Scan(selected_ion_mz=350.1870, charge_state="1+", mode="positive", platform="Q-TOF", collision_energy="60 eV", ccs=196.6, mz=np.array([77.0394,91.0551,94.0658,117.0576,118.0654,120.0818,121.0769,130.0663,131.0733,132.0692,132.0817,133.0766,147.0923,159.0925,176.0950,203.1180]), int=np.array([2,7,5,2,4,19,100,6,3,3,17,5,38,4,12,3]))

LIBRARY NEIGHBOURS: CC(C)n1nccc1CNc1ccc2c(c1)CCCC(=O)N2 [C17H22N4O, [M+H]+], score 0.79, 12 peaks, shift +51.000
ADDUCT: [M+H]+
FORMULA: C21H23N3O2
FRAGMENTS: 176.0950 C10H12N2O+, 147.0923 C9H11N2+, 132.0817 C9H10N+, 121.0769 C7H9N2+, 120.0818 C8H10N+
SMILES: c12cc(NC3CCN(c4ccc(C)cc4)C3=O)ccc1NC(=O)CCC2
